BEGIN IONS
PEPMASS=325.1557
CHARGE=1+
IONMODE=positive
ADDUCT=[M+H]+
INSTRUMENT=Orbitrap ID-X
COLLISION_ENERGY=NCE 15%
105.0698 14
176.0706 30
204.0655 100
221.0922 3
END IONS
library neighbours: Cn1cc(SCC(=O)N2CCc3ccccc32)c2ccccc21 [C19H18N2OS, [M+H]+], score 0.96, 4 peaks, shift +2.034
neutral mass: 324.1474
candidate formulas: C12H20N8OS (+1.1 ppm), C17H25O4P (-1.9 ppm), C11H22ClFN6O2 (+2.3 ppm), C19H20N2O3 (+3.2 ppm), C11H21F5N2O3 (+3.7 ppm); 20 CHNOPSFCl formulas within 5 ppm
formula: C19H20N2O3
precursor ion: C19H21N2O3+
fragments: 204.0655 C11H10NO3+, 176.0706 C10H10NO2+, 105.0698 C8H9+
smiles: CC(NC(=O)CN1C(=O)CCOc2ccccc21)c1ccccc1
